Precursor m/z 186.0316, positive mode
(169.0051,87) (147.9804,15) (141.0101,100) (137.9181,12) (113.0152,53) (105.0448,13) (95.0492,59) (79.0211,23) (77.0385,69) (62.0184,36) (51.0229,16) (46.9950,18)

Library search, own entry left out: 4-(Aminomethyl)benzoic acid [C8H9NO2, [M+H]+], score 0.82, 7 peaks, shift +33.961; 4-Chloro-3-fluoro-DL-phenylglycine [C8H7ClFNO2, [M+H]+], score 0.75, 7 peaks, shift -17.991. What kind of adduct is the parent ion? [M+H]+. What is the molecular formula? C8H8ClNO2. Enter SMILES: O=C(O)C(N)c1ccc(Cl)cc1. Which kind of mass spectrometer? Orbitrap ID-X, MSn scans merged into one pseudo-MS2. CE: merged NCE 15/20/40/60.
